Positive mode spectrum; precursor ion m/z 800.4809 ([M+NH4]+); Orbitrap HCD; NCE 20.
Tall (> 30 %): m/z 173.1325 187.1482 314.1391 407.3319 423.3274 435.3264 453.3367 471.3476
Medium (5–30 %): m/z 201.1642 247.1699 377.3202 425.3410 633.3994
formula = C41H66O14
smiles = CC1(C)CCC2(C(=O)OC3OC(CO)C(O)C(O)C3O)CCC3(C)C(=CCC4C5(C)CC(O)C(OC6OCC(O)C(O)C6O)C(C)(CO)C5CCC43C)C2C1
name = 3-Ara-28-Glc-Bayogenin
